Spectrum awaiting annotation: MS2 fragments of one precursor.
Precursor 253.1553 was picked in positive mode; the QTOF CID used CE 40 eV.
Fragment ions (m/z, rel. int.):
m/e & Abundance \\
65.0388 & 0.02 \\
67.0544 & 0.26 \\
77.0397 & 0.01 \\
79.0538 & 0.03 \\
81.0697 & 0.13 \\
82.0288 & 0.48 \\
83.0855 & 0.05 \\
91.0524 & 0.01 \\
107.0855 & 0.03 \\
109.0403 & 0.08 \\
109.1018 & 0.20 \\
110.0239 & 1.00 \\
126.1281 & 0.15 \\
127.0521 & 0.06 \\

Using [M+H]+, the arithmetic 253.1553 - 1.0073 gives 252.1480 Da for M.
The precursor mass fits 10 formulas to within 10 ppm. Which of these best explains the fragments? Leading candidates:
C13H20N2O3 +2.5 ppm, 97%
C11H22F2N2S +3.4 ppm, 31%
C8H21ClN6O +5.9 ppm, 47%
C11H17FN6 -7.3 ppm, 54%
Unlike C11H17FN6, C13H20N2O3 can explain m/z 110.0239, namely as C5H4NO2+.
Fragment-based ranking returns C13H20N2O3; error = +2.5 ppm, RDBE = 5.
Assign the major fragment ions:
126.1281 C8H16N+, loss of C5H5NO3
110.0239 C5H4NO2+, loss of C8H17NO
109.1018 C8H13+, loss of C5H8N2O3
109.0403 C5H5N2O+, loss of C8H16O2
82.0288 C4H4NO+, loss of C9H17NO2
81.0697 C6H9+, loss of C7H12N2O3
67.0544 C5H7+, loss of C8H14N2O3
Bond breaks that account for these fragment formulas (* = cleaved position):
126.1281 *CC1CCCCCC1N*
110.0239 *C(=O)Cc1ccon1
109.1018 *CC1CCCCCC1*
82.0288 *Cc1ccon1
The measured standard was N-[2-(hydroxymethyl)cycloheptyl]-2-(1,2-oxazol-3-yl)acetamide (C13H20N2O3), SMILES n1occc1CC(=O)NC1CCCCCC1CO.
Isomers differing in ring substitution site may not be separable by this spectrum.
